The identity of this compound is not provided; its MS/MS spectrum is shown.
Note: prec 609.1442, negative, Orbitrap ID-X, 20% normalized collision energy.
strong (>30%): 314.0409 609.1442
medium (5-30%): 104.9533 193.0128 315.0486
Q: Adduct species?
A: [M-H]-
Q: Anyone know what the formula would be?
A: C27H30O16
Q: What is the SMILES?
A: O(C1OCC(O)C(O)C1O)C1C(Oc2c(-c3ccc(O)c(O)c3)oc3cc(OC)cc(O)c3c2=O)OC(CO)C(O)C1O
